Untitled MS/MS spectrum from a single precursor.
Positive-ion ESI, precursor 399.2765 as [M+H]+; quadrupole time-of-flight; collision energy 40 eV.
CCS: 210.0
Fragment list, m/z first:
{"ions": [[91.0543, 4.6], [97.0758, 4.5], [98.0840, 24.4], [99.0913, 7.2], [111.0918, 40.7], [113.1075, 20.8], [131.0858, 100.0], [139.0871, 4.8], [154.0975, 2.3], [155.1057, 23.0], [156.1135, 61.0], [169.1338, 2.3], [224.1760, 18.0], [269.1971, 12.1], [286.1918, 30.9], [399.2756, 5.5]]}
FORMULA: C23H34N4O2
SMILES: O=C(CN1CCN(CC(=O)NC2CCCc3ccccc32)CC1)N1CCCCC1
